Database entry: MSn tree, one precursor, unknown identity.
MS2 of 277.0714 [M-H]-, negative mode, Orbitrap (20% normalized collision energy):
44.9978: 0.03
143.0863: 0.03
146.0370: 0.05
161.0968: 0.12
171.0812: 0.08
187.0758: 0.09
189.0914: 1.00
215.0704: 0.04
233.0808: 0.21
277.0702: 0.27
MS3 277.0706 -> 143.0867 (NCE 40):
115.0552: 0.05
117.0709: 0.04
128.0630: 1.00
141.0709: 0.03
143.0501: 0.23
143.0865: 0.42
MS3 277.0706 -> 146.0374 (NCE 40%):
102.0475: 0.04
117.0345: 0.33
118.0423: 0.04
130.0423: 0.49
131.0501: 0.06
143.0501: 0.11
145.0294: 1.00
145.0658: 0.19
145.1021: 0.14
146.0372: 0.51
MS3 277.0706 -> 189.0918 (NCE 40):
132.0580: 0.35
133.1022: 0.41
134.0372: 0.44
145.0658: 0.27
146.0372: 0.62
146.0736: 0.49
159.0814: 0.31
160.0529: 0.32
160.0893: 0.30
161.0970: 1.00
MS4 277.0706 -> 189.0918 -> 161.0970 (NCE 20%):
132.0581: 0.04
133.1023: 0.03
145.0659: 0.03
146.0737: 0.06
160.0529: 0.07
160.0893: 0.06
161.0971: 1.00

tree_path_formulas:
C14H13O6- -(C3H2O6)-> C11H11-
C14H13O6- -(C5H7O4)-> C9H6O2-
C14H13O6- -(C2O4)-> C12H13O2- -(CO)-> C11H13O-
Question: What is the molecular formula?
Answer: C14H14O6
Question: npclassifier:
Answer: Terpenoids > Monoterpenoids
Question: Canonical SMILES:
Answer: CCC1C(=O)OC23C=CC4C(C(=O)O)=COC(OC12)C43
Question: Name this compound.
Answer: beta-Dihydroplumericinic acid
